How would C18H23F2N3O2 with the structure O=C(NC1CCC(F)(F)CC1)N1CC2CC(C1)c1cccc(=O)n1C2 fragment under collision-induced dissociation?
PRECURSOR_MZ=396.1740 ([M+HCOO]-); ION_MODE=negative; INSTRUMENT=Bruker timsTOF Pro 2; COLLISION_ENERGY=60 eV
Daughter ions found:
small (≤ 5 %) at m/z 134.062.
medium (5–30 %) at m/z 108.046,94.030,144.047,132.046.
large (> 30 %) at m/z 146.061,120.046,189.104.
